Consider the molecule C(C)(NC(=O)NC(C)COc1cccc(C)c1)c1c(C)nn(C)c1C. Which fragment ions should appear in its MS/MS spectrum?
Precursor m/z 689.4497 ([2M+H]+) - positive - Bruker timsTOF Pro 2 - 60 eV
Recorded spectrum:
96.0694,0.04[C5H8N2+] 111.0916,0.56[C6H11N2+] 112.0889,0.03 137.1079,1.00[C8H13N2+] 180.1148,0.03[C9H14N3O+] 345.2300,0.05[C19H29N4O2+].
